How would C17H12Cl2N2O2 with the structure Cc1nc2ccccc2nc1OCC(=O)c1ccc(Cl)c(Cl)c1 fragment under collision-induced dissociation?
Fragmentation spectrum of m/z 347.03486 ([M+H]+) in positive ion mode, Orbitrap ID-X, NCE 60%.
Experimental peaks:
#ProductMz	Intensity (%)	annotation
131.05992	100	C8H7N2+
132.06775	22	C8H8N2+
133.07573	2	C8H9N2+
145.07561	22	C9H9N2+
146.08345	33	C9H10N2+
158.97592	13	C7H5Cl2+
160.06268	7	C9H8N2O+
172.95519	14	C7H3Cl2O+
172.96611	2
174.07854	11	C10H10N2O+
252.04477	4	C15H9ClN2+
319.03952	3	C16H13Cl2N2O+
